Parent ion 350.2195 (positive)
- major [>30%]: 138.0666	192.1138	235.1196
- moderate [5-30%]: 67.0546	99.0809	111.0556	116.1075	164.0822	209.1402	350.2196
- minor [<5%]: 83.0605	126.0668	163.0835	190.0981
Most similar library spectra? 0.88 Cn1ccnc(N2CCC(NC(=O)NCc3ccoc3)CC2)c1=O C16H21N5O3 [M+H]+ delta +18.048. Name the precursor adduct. [M+H]+. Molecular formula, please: C17H27N5O3. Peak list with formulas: 235.1196 C11H15N4O2+, 192.1138 C10H14N3O+, 164.0822 C8H10N3O+, 138.0666 C6H8N3O+, 116.1075 C6H14NO+. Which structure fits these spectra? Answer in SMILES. COCC(NC(=O)NC1CCN(c2nccn(C)c2=O)CC1)C1CC1. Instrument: Bruker timsTOF Pro 2. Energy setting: stepped 20/40/60 eV. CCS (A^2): 183.2.
